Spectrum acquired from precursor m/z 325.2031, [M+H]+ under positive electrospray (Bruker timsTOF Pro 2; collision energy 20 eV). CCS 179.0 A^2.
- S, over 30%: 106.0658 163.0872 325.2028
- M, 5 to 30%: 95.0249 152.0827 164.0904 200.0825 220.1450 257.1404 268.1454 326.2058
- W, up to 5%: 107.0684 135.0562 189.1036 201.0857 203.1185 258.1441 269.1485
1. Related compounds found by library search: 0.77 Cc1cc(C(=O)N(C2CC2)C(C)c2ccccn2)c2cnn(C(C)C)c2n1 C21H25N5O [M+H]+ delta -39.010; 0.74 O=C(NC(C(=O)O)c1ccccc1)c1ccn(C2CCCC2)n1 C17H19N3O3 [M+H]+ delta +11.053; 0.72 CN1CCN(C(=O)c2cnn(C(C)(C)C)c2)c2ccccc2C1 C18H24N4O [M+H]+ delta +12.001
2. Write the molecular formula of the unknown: C19H24N4O
3. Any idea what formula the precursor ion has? C19H25N4O+
4. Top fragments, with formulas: 257.1404 C14H17N4O+, 200.0825 C11H10N3O+, 163.0872 C9H11N2O+, 106.0658 C7H8N+, 95.0249 C4H3N2O+
5. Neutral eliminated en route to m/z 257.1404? C5H8
6. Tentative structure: CC(c1ccccn1)N(C(=O)c1ccnn1C1CCCC1)C1CC1
